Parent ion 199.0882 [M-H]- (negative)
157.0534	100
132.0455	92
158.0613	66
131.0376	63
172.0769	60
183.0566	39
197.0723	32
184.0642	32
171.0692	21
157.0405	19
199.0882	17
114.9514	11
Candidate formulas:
C4H14ClFN6 (+1.1 ppm), C12H12N2O (+2.6 ppm), C9H13FN2O2 (-3.1 ppm)
State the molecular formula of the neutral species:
C12H12N2O
Which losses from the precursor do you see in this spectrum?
CH3 (a methyl radical) to 184.0642; CHN (hydrogen cyanide) to 172.0769; C2H3N (acetonitrile) to 158.0613
NP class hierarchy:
Alkaloids; Tryptophan alkaloids; Carboline alkaloids
Elucidated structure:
c12c([nH]c3cc(O)ccc13)C(C)=NCC2
Identify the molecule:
harmalol
Which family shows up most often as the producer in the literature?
Nitrariaceae
MS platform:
Orbitrap ID-X
Energy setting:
60% (normalized)
